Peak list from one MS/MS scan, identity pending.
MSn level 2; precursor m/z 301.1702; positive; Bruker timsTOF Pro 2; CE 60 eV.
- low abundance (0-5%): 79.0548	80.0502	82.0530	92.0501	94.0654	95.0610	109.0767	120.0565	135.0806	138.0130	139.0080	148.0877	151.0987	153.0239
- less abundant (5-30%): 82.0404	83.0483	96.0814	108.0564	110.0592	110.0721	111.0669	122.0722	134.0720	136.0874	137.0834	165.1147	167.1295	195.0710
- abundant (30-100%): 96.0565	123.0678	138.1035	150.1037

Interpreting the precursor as [M+H]+ gives M = 301.1702 - 1.0073, i.e. 300.1629 Da.
Formula: C13H24N4O2S, +3.1 ppm, RDBE 4 (one of 21 candidates at 10 ppm).
Fragment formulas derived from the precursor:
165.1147 C8H13N4+, loss of C5H12O2S
150.1037 C8H12N3+, loss of C5H13NO2S
138.1035 C7H12N3+, loss of C6H13NO2S
123.0678 C5H7N4+, loss of C8H18O2S
96.0565 C4H6N3+, loss of C9H19NO2S
Possible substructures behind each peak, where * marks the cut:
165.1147 *NCc1nnc2n1CCCCC2
150.1037 *Cc1nnc2n1CCCCC2
138.1035 *c1nnc2n1CCCCC2
These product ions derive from CC(C)(C)CS(=O)(=O)NCc1nnc2n1CCCCC2, molecular formula C13H24N4O2S.
